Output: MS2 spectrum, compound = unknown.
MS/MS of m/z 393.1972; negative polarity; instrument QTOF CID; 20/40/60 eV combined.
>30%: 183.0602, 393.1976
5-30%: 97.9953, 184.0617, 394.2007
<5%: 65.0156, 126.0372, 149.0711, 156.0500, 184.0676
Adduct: [M-H]-
Give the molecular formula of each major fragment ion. 183.0602 C8H11N2OS-, 156.0500 C7H10NOS-, 97.9953 C3H2N2S-
What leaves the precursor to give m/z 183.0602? C11H18N2O2
Deduce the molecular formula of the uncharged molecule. C19H30N4O3S
What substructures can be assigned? methoxy, tertiary amine, urea, pyrrolidine, thiazole
Substance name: rac-3-[(1R,2S)-2-(3-methoxypyrrolidin-1-yl)cyclopentyl]-1-[5-(oxan-4-yl)-1,3-thiazol-2-yl]urea
Give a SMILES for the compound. C(=O)(Nc1ncc(C2CCOCC2)s1)NC1CCCC1N1CCC(OC)C1
